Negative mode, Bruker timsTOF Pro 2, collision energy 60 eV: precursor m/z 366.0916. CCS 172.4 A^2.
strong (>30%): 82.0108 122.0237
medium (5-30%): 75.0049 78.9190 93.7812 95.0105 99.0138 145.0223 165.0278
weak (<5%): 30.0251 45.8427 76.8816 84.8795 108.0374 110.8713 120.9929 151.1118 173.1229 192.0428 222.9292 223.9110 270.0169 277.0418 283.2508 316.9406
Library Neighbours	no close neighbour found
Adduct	[M+HCOO]-
Neutral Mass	321.0936
Candidate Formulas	C12H14F3N3O4 (-0.8 ppm), C12H18Cl2FN5 (+3.3 ppm), C10H13F6N3O2 (+6.9 ppm), C9H18ClF2N3O5 (+9.6 ppm); 63 CHNOPSFCl formulas within 10 ppm
Formula	C12H14F3N3O4
Fragments	165.0278 C5H4F3N2O-; 145.0223 C5H3F2N2O-; 122.0237 C6H4NO2-; 75.0049 C3HF2-
Smiles	COC1(C(F)(F)F)CN(C(=O)NCc2ccc(C(N)=O)o2)C1
